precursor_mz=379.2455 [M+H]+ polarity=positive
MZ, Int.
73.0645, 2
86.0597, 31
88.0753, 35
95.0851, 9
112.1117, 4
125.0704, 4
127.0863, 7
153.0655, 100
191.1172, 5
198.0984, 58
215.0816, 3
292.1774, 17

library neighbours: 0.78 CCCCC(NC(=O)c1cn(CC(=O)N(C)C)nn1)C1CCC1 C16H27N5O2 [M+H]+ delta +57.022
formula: C18H30N6O3
neutral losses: C4H9NO (morpholine) to 292.1774
smiles: CN(C)C(=O)Cn1cc(C(=O)NCC2(N3CCOCC3)CCCCC2)nn1
instrument: Orbitrap ID-X
collision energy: NCE 30
